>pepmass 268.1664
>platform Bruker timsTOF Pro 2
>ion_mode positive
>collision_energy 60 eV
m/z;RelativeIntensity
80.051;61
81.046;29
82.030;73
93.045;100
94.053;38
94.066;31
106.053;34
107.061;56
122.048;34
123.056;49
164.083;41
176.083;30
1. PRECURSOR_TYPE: [M+H]+
2. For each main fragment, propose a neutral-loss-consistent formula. 164.083 C8H10N3O+; 123.056 C6H7N2O+; 107.061 C6H7N2+; 93.045 C5H5N2+; 80.051 C5H6N+
3. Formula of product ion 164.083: C8H10N3O+
4. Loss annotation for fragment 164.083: C5H12O2
5. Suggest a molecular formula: C13H21N3O3
6. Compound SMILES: c1(N2CCCOC(C)C2)cc(OC)nc(COC)n1
